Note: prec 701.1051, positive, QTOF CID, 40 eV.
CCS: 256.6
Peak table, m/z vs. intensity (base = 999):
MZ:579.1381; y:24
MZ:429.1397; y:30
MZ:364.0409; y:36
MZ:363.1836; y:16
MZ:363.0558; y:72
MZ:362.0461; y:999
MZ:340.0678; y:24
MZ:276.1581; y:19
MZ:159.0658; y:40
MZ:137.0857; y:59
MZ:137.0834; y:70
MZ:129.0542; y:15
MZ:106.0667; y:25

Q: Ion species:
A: [2M+Na]+
Q: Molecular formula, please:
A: C15H14FNO5S
Q: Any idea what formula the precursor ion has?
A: C30H28F2N2NaO10S2+
Q: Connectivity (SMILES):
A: O=C(O)c1cc(F)cc(S(=O)(=O)N(CCO)c2ccccc2)c1
